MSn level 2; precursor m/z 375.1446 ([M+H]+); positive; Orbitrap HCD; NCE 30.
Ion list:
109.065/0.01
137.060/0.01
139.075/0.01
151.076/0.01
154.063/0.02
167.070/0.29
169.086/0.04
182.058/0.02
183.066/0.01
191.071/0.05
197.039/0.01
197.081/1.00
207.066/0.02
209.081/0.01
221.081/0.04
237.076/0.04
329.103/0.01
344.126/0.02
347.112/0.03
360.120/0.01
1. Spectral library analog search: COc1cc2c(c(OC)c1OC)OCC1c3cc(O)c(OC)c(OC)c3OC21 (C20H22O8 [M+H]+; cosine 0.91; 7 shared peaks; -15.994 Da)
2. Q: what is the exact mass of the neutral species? 374.1366
3. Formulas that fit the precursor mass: C18H22ClF3N2O (+0.1 ppm), C20H22O7 (+2.1 ppm), C14H24ClN6O2P (-3.6 ppm), C17H27Cl2F3O (-4.8 ppm); 55 CHNOPSFCl formulas within 5 ppm
4. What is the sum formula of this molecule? C20H22O7
5. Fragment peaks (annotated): 237.076 C12H13O5+, 221.081 C12H13O4+, 197.081 C10H13O4+, 191.071 C11H11O3+, 167.070 C9H11O3+
6. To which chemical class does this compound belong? Furanoisoflavonoids
7. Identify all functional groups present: methoxy, benzene ring
8. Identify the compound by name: 2,3,8,9,10-pentamethoxy-6a,11a-dihydro-6H-[1]benzofuro[3,2-c]chromene
9. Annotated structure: COc1cc2c(cc1OC)C1Oc3c(cc(OC)c(OC)c3OC)C1CO2
